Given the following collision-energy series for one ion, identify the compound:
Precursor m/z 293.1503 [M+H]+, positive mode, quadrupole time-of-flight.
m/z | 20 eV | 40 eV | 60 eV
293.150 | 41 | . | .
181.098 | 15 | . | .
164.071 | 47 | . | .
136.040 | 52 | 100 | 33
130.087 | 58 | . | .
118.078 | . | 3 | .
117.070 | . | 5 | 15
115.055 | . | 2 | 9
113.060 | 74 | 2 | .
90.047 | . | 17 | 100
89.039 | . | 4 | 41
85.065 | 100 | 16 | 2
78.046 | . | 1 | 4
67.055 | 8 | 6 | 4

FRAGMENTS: 181.098 C9H13N2O2+, 164.071 C9H10NO2+, 136.040 C7H6NO2+, 130.087 C6H12NO2+, 117.070 C9H9+, 113.060 C6H9O2+, 85.065 C5H9O+
FORMULA: C15H20N2O4
SMILES: CCC(NC(=O)C1CCOCC1)c1cccc([N+](=O)[O-])c1
